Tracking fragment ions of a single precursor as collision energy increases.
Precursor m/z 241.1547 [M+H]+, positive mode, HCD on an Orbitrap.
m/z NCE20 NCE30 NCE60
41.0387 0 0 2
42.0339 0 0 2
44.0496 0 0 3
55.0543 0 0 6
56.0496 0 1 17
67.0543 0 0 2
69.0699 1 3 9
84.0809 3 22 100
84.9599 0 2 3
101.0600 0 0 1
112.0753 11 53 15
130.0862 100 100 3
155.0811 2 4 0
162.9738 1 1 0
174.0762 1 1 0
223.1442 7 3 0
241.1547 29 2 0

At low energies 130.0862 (C6H12NO2+) dominates the spectrum; 84.0809 (C5H10N+) does so at high energies.
{"fragments": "130.0862 C6H12NO2+; 112.0753 C6H10NO+; 84.0809 C5H10N+; 56.0496 C3H6N+", "formula": "C12H20N2O3", "smiles": "O=C(O)C1CCCN(C(=O)NC2CCCC2)C1"}
